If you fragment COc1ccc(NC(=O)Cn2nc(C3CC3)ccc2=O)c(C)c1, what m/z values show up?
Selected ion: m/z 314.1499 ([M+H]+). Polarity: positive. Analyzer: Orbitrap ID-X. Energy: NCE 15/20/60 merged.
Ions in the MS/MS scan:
MZ	abundance
92.0491	3
93.0569	7
94.0647	4
120.0439	4
121.0518	22
122.0596	4
149.0706	46
177.0658	100
